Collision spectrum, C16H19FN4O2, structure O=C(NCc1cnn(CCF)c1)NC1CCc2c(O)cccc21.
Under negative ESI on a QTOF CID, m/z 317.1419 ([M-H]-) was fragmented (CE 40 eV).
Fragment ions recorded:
103.055 (4, C8H7-), 130.042 (13), 131.050 (100, C9H7O-), 146.062 (4, C9H8NO-), 148.077 (49, C9H10NO-), 297.136 (2, C16H17N4O2-)
Ion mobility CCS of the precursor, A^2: 169.2
